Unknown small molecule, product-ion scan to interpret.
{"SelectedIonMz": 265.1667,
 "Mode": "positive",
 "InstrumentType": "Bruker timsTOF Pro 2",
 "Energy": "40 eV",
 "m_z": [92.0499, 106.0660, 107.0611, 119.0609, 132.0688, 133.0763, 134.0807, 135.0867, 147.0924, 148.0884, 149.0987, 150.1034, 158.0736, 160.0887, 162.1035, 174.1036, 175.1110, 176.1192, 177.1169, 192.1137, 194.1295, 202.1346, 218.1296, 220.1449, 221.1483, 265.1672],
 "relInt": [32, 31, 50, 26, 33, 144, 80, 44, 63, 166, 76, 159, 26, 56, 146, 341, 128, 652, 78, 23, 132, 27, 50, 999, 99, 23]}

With [M+H]+ as the ion type, we get M = 265.1667 - 1.0073 = 264.1594.
Candidate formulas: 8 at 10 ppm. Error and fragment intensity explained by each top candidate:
C10H21FN4O3 -1.3 ppm, 15%
C13H20N4O2 +3.0 ppm, 94%
C11H25N2O3P -3.2 ppm, 9%
C12H25ClN2O2 -3.9 ppm, 8%
C8H21ClN8 +6.3 ppm, 9%
The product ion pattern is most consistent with C13H20N4O2 (mass error +3.0 ppm, RDBE 6).
Product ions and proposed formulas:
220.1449 C12H18N3O+, loss of formamide (or NH3 + CO) (CH3NO)
176.1192 C10H14N3+, loss of C3H7NO2
174.1036 C10H12N3+, loss of C3H9NO2
162.1035 C9H12N3+, loss of C4H9NO2
150.1034 C8H12N3+, loss of C5H9NO2
148.0884 C8H10N3+, loss of C5H11NO2
133.0763 C8H9N2+, loss of C5H12N2O2
Annotated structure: (2R)-2-amino-N-[2-methyl-6-(morpholin-4-yl)pyridin-3-yl]propanamide (C13H20N4O2), Cc1nc(N2CCOCC2)ccc1NC(=O)C(C)N
